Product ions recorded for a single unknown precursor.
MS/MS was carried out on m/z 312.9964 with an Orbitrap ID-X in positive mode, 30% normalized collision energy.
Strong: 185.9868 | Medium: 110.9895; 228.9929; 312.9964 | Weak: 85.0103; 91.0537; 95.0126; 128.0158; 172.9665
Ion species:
[M+H]+
What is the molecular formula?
C13H10Cl2N2OS
Structure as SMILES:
CC(=NNC(=O)c1cccs1)c1cc(Cl)ccc1Cl
